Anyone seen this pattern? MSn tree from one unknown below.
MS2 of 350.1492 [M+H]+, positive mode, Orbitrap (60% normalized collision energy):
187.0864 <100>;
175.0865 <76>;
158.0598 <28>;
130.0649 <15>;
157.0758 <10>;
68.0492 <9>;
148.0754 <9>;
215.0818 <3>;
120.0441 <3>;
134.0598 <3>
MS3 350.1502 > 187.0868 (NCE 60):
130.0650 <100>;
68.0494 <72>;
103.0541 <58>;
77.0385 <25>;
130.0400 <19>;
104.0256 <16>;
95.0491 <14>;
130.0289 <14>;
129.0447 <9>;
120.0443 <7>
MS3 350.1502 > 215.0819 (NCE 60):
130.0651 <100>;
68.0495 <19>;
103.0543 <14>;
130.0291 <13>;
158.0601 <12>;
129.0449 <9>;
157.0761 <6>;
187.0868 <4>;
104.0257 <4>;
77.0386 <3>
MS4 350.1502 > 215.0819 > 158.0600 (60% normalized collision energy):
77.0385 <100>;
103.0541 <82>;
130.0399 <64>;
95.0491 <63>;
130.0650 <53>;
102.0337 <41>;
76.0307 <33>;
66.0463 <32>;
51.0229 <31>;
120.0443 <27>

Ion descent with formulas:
C20H20N3O3+ -(C9H9NO2)-> C11H11N2O+
C20H20N3O3+ -(C8H9NO)-> C12H11N2O2+ -(C2H3NO)-> C10H8NO+
Composition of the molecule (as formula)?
C20H19N3O3
Write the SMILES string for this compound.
CCc1nc(OCC(=O)Nc2cccc(C(C)=O)c2)c2ccccc2n1
